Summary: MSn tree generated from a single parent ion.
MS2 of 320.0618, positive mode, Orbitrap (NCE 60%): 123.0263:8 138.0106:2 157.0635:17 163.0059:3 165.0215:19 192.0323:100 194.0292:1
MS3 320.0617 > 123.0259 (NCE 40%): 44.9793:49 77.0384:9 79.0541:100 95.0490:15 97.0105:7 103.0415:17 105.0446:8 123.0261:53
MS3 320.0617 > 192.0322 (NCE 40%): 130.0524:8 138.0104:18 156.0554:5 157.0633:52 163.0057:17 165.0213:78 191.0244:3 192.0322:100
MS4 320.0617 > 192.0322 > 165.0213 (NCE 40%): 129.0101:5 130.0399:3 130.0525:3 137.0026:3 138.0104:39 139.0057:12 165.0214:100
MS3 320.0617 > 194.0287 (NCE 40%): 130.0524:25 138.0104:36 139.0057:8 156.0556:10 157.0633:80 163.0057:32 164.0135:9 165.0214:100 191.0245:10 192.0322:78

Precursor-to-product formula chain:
C15H15ClN3OS+ -(C8H8ClN3O)-> C7H7S+
C15H15ClN3OS+ -(C6H8OS)-> C9H7ClN3+ -(CHN)-> C8H6ClN2+
{"adduct": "[M+H]+", "formula": "C15H14ClN3OS", "smiles": "OC(CCNc1ncnc2ccc(Cl)cc12)c1ccsc1"}
